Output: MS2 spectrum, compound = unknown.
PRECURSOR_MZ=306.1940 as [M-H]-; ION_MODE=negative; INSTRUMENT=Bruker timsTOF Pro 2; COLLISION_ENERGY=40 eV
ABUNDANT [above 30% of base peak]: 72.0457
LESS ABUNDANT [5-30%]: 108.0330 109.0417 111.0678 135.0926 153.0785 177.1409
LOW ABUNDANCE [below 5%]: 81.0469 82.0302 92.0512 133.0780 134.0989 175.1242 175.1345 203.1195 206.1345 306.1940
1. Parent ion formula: C15H24N5O2-
2. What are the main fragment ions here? 153.0785 C6H9N4O-, 111.0678 C4H7N4-, 109.0417 C5H5N2O-, 72.0457 C3H6NO-
3. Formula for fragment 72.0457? C3H6NO-
4. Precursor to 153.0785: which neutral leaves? C9H15NO
5. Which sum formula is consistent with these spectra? C15H25N5O2
6. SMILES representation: CC(=O)N(C)Cc1cn(CC(=O)NC2CCC(C)CC2)nn1
7. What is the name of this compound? N-methyl-N-[(1-{[(4-methylcyclohexyl)carbamoyl]methyl}-1H-1,2,3-triazol-4-yl)methyl]acetamide
